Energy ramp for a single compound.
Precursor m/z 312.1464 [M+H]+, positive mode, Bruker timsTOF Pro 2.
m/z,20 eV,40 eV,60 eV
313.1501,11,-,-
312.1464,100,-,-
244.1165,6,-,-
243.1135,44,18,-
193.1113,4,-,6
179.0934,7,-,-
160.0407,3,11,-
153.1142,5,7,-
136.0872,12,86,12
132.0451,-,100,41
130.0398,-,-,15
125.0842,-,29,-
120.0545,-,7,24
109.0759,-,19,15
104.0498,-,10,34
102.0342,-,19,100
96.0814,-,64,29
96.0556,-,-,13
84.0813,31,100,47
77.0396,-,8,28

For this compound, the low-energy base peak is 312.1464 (C16H18N5O2+) and the high-energy base peak is 102.0342 (C7H4N+).
formula	C16H17N5O2
smiles	N#Cc1ccccc1OCC(=O)N1CCCCC1c1nc[nH]n1
